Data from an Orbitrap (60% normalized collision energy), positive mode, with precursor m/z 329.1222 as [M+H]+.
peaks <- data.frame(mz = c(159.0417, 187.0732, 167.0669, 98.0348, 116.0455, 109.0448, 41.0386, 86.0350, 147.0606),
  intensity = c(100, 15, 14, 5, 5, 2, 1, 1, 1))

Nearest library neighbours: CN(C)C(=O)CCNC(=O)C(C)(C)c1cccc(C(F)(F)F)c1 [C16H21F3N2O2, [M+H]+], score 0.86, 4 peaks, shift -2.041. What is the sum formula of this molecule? C14H15F3N4O2. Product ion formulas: 187.0732 C10H10F3+, 167.0669 C10H9F2+, 98.0348 C3H4N3O+. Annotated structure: C(F)(F)(F)c1cccc(C(C)(C)C(=O)NCc2n[nH]c(=O)[nH]2)c1.
